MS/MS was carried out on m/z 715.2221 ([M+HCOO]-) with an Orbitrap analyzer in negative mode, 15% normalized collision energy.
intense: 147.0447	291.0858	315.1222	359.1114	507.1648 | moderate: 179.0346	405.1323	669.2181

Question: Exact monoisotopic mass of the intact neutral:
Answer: 670.2262
Question: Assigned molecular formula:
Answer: C34H38O14
Question: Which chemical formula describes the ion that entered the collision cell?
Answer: C35H39O16-
Question: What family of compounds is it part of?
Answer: Terpene glycosides
Question: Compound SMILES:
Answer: COC(=O)C1=COC(OC2OC(CO)C(O)C(O)C2O)C(=CCOC(=O)C=Cc2ccccc2)C1CC(=O)OCCc1ccc(O)cc1
